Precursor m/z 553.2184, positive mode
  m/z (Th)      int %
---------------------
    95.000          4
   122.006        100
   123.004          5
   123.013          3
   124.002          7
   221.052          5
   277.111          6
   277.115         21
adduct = [2M+H]+
formula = C13H16N4OS
fragments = 277.111 C13H17N4OS+, 122.006 C6H4NS+
groups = nitrile, thiophene
smiles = CC(C)(C)Cc1nnc(NCc2cc(C#N)cs2)o1
instrument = Bruker timsTOF Pro 2
collision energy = 60 eV
ccs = 233.2
